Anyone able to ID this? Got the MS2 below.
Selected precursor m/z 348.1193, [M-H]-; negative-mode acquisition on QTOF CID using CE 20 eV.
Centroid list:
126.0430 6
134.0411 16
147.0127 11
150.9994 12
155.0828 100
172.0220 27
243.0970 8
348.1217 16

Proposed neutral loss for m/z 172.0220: C7H13FN2O2
Provide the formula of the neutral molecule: C17H20FN3O2S
RDB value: 9
Groups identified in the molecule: amide, benzene ring, thiazole, aryl fluoride
Structure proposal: CCNC(=O)CN(CC)C(=O)c1csc(Cc2ccccc2F)n1
